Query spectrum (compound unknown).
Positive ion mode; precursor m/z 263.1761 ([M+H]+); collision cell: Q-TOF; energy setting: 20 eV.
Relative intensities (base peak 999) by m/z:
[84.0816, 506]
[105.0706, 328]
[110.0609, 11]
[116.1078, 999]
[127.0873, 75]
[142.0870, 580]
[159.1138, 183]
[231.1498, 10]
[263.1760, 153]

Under [M+H]+, neutral M equals 263.1761 - 1.0073 = 262.1688 Da.
Within 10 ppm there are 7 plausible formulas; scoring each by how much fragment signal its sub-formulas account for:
C12H23FN2O3 -1.7 ppm, 87%
C15H22N2O2 +2.7 ppm, 100%
C8H19FN8O +8.5 ppm, 59%
Fragment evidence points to C15H22N2O2; deviation +2.7 ppm, 6 rings plus double bonds.
Assigned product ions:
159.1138 C7H15N2O2+, loss of C8H8
142.0870 C7H12NO2+, loss of C8H11N
127.0873 C6H11N2O+, loss of C9H12O
116.1078 C6H14NO+, loss of C9H9NO
105.0706 C8H9+, loss of C7H14N2O2
84.0816 C5H10N+, loss of C10H13NO2; tetrahydropyridinium (piperidine type)
Annotation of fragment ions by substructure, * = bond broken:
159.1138 *NC(=O)N1CCC(OC)CC1
142.0870 *C(=O)N1CCC(OC)CC1
127.0873 *NC(=O)N1CCC(*)CC1
116.1078 *N1CCC(OC)CC1
Thus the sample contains 4-methoxy-N-(1-phenylethyl)piperidine-1-carboxamide (C15H22N2O2), drawn as C1CC(OC)CCN1C(=O)NC(C)c1ccccc1.
